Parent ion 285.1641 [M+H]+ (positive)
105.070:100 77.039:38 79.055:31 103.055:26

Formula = C14H24N2O2S
Fragments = 105.070 C8H9+, 103.055 C8H7+, 79.055 C6H7+, 77.039 C6H5+
Diagnostic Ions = 77.039 = phenyl
Smiles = Cc1ccccc1CS(=O)(=O)NC(CN)CC(C)C
Instrument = Bruker timsTOF Pro 2
Collision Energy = 60 eV
Ccs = 167.1
